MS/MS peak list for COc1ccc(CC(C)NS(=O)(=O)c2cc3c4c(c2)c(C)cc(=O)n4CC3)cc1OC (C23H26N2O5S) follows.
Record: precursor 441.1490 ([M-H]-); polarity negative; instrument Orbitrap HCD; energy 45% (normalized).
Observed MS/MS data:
peak_mz:
63.9617 64.9695 121.0285 136.0518 168.0415 183.0674 184.0752 186.0542 199.0857 225.1017 231.0338 247.0288 248.0367 256.0293 263.0476 289.0633
Height:
0.11 0.11 0.37 1.00 0.02 0.05 0.17 0.02 0.02 0.02 0.03 0.04 0.37 0.05 0.22 0.78
ion:
[O2S-] [HO2S-] [C7H5O2-] [C8H8O2-] - - [C12H10NO-] - - - - - - - - -
